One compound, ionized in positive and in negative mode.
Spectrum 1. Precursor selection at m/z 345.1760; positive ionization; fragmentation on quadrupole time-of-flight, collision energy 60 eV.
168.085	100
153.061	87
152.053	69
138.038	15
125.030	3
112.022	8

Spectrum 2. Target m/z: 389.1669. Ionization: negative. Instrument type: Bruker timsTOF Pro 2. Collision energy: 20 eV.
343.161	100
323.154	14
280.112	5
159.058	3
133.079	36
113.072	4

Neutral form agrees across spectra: 344.1687 from 345.1760 as [M+H]+; 344.1687 from 389.1669 as [M+HCOO]-.
1. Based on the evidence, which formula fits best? C15H25FN4O2S
2. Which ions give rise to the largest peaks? from the [M+H]+ precursor, 168.085 C9H14NS+, 112.022 C5H6NS+
3. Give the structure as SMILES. CC(NC(=O)NC(C)c1nc(C(C)(C)C)cs1)C(=O)NCCF
